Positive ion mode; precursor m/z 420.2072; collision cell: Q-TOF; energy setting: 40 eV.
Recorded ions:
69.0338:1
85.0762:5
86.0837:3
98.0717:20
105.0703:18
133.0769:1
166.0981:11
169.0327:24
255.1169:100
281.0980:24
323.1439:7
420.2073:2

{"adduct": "[M+H]+", "neutral_mass": "419.1991", "precursor_ion": "C20H30N5O3S+", "fragments": "323.1439 C16H23N2O3S+, 169.0327 C8H9O2S+, 166.0981 C8H12N3O+, 105.0703 C8H9+, 98.0717 C4H8N3+", "formula": "C20H29N5O3S", "rdbe": "9", "groups": "amide, sulfonamide, benzene ring, piperazine", "name": "3-(3,5-dimethyl-1H-1,2,4-triazol-1-yl)-1-[4-(3,4-dimethylbenzenesulfonyl)piperazin-1-yl]butan-1-one", "smiles": "S(=O)(=O)(c1ccc(C)c(C)c1)N1CCN(C(=O)CC(C)n2nc(C)nc2C)CC1"}
